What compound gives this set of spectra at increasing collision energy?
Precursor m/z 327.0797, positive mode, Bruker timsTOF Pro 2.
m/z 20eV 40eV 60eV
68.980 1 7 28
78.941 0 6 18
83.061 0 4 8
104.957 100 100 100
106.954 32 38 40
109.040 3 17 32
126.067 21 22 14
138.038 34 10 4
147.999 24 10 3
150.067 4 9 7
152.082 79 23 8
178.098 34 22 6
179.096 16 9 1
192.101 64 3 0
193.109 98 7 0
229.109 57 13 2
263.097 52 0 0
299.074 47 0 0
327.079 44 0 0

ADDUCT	[M+H]+
FRAGMENTS	193.109 C9H13N4O+, 178.098 C9H12N3O+, 152.082 C7H10N3O+, 126.067 C5H8N3O+, 109.040 C5H5N2O+
FORMULA	C12H15ClN6OS
SMILES	Clc1snnc1CN1CCN(c2nccc(OC)n2)CC1
NAME	2-{4-[(5-chloro-1,2,3-thiadiazol-4-yl)methyl]piperazin-1-yl}-4-methoxypyrimidine
